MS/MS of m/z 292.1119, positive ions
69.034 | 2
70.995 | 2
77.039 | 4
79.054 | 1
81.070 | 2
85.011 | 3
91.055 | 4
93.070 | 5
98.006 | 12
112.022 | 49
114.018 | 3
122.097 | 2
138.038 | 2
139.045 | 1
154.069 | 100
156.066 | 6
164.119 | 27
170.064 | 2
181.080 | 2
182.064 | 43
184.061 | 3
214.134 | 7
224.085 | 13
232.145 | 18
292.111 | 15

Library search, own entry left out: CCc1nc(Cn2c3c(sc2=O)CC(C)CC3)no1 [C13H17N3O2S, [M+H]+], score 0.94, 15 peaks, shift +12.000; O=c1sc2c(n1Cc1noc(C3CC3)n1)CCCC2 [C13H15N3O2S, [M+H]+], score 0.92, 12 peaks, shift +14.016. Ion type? [M+H]+. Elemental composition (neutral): C14H17N3O2S. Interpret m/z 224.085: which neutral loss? C4H4O. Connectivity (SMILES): CC1CCc2c(sc(=O)n2Cc2noc(C3CC3)n2)C1. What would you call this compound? 3-[(5-cyclopropyl-1,2,4-oxadiazol-3-yl)methyl]-6-methyl-2,3,4,5,6,7-hexahydro-1,3-benzothiazol-2-one. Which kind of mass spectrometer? Bruker timsTOF Pro 2. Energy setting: 20/40/60 eV combined. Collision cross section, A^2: 165.7.
